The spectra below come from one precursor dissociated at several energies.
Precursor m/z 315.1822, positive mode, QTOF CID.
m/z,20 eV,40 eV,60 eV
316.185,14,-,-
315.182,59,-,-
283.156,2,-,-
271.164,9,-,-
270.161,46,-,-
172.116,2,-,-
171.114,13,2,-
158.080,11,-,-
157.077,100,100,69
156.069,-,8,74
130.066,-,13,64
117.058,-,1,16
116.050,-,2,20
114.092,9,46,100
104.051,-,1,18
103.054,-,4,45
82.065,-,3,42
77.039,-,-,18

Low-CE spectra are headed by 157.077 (C10H9N2+); high-CE spectra are headed by 114.092 (C6H12NO+).
1. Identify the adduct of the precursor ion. [M+H]+
2. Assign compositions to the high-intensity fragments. 270.161 C16H20N3O+, 171.114 C8H15N2O2+, 157.077 C10H9N2+, 156.069 C10H8N2+, 117.058 C8H7N+, 116.050 C8H6N+, 114.092 C6H12NO+, 104.051 C7H6N+
3. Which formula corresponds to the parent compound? C17H22N4O2
4. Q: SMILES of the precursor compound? c1(CN2CCCC2(COC)C(N)=O)nccn1-c1ccccc1
